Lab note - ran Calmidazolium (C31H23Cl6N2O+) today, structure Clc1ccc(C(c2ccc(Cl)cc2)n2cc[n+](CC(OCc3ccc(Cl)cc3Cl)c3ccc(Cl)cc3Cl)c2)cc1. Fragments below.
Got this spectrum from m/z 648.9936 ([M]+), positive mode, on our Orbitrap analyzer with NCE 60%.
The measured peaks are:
- 235.0078:55
- 217.0416:2
- 200.0388:30
- 199.0309:30
- 165.0699:100
